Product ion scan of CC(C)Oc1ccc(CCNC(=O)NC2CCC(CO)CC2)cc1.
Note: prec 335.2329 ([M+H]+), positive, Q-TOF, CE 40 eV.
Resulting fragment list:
77.039 35
91.055 37
93.071 66
95.086 50
103.055 51
121.065 999
163.112 67
